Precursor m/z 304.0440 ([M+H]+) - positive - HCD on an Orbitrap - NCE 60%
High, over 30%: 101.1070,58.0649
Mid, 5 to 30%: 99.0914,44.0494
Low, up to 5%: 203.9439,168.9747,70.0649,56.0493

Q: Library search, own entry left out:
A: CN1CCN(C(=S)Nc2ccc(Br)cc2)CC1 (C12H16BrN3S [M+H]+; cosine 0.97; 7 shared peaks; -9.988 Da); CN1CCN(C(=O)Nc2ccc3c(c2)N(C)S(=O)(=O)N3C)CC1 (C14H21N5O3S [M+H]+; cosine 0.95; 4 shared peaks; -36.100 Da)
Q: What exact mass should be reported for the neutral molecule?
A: 303.0364
Q: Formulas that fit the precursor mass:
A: C9H18ClNO4S2 (+0.5 ppm), C15H10FNO3S (+0.6 ppm), C12H15Cl2N3S (+1.2 ppm), C8H10FN7OS2 (-1.7 ppm); 31 CHNOPSFCl formulas within 5 ppm
Q: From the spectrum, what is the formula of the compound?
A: C12H15Cl2N3S
Q: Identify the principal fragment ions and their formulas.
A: 101.1070 C5H13N2+, 99.0914 C5H11N2+, 58.0649 C3H8N+, 44.0494 C2H6N+
Q: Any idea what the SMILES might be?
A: CN1CCN(C(=S)Nc2ccc(Cl)c(Cl)c2)CC1
